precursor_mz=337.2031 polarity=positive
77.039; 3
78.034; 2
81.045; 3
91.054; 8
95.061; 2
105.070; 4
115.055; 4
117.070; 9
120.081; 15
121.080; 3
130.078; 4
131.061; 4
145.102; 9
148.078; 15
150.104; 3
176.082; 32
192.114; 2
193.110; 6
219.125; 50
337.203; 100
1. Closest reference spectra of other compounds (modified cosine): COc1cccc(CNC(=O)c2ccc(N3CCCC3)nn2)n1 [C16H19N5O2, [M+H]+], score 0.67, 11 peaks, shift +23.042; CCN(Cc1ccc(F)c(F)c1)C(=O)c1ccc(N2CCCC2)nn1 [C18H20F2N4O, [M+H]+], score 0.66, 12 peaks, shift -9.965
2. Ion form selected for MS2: [M+H]+
3. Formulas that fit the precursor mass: C17H33FOS2 (+0.4 ppm), C20H24N4O (+2.4 ppm), C10H22F2N10O (+3.6 ppm); 25 CHNOPSFCl formulas within 10 ppm
4. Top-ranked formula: C20H24N4O
5. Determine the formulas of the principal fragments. 219.125 C11H15N4O+; 176.082 C9H10N3O+; 145.102 C11H13+; 117.070 C9H9+; 91.054 C7H7+
6. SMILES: CC1(c2ccccc2)CC(NC(=O)c2ccc(N3CCCC3)nn2)C1
7. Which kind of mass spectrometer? Bruker timsTOF Pro 2
8. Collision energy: 20/40/60 eV combined
9. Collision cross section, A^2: 198.0
